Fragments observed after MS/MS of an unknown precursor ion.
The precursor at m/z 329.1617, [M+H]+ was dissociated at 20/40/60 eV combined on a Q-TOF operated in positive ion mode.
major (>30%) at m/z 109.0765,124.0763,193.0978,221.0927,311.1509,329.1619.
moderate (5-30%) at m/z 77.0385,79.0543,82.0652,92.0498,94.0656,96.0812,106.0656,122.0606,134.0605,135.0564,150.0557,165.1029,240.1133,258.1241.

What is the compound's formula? C17H20N4O3
Deduced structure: C1CCCc2onc(C(=O)N(C)CC(=O)Nc3cccc(C)n3)c21
